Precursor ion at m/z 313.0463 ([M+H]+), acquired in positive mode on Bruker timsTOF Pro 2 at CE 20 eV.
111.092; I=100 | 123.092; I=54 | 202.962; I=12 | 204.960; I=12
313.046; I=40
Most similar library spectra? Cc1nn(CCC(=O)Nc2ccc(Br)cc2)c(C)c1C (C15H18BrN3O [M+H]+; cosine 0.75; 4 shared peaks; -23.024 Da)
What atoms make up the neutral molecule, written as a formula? C12H14BrFN4
Top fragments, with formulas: 202.962 C6H5BrFN2+; 123.092 C7H11N2+; 111.092 C6H11N2+
Functional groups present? pyridine, pyrazole, aryl fluoride, aryl bromide
Please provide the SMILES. Cc1nn(C)c(C)c1CNc1ncc(F)cc1Br
Can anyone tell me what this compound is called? 3-bromo-5-fluoro-N-[(1,3,5-trimethyl-1H-pyrazol-4-yl)methyl]pyridin-2-amine
